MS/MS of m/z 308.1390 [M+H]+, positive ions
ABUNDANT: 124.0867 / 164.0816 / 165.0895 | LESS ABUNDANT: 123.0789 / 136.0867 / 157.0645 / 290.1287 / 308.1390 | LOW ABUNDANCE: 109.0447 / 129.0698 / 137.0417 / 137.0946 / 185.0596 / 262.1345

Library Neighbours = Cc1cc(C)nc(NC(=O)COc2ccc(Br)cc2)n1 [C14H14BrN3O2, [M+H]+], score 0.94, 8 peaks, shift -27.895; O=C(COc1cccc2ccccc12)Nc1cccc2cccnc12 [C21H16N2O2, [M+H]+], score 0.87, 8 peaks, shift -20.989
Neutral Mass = 307.1321
Formula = C18H17N3O2
Fragments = 290.1287 C18H16N3O+, 165.0895 C8H11N3O+, 164.0816 C8H10N3O+, 157.0645 C11H9O+, 136.0867 C7H10N3+, 124.0867 C6H10N3+, 123.0789 C6H9N3+
Neutral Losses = H2O (water) to 290.1287
Smiles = Cc1cc(C)nc(NC(=O)COc2ccc3ccccc3c2)n1
Name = N-(4,6-dimethyl-2-pyrimidinyl)-2-(2-naphthyloxy)acetamide
Instrument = Orbitrap ID-X
Collision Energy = NCE 30%
